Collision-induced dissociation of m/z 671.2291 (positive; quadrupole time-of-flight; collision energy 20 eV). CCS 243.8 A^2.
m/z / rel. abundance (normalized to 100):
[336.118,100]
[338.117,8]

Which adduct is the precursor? [2M+H]+. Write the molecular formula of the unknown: C16H18FN3O2S.
